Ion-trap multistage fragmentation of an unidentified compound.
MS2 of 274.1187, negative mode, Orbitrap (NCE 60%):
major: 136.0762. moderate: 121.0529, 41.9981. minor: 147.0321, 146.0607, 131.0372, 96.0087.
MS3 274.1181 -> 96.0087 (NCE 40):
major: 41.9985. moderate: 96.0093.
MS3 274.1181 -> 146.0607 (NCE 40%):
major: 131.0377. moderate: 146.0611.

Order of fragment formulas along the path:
C14H16N3O3- -(C5H8N2O2)-> C9H8NO-
Adduct: [M-H]-
Formula: C14H17N3O3
Smiles: CCc1ccc(O)c(NC(=O)CCc2nc(C)no2)c1
